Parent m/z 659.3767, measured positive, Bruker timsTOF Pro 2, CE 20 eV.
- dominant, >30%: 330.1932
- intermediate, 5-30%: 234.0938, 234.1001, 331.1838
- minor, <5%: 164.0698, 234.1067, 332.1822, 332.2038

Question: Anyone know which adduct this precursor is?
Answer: [2M+H]+
Question: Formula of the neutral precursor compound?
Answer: C17H23N5O2
Question: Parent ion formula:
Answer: C34H47N10O4+
Question: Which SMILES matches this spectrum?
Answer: CC1CCCCC1OCC(=O)Nc1ccc(Cc2nnn[nH]2)cc1
Question: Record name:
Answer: 2-[(2-methylcyclohexyl)oxy]-N-{4-[(1H-1,2,3,4-tetrazol-5-yl)methyl]phenyl}acetamide
